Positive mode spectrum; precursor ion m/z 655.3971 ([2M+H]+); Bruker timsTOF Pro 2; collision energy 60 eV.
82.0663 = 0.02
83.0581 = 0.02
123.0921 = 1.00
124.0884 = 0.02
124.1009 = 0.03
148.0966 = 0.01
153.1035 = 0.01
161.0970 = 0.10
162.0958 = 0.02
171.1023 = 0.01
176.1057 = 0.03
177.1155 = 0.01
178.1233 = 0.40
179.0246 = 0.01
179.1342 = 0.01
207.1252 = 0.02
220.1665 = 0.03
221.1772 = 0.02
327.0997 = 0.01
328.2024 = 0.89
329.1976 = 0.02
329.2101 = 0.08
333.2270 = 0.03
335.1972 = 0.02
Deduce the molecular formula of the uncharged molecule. C19H25N3O2
Identify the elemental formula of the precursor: C38H51N6O4+
Write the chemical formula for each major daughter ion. 328.2024 C19H26N3O2+; 178.1233 C11H16NO+; 123.0921 C7H11N2+
Structure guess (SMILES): COc1ccccc1C1CCN(C(=O)C(C)c2c(C)n[nH]c2C)C1
Q: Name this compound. 2-(3,5-dimethyl-1H-pyrazol-4-yl)-1-[3-(2-methoxyphenyl)pyrrolidin-1-yl]propan-1-one
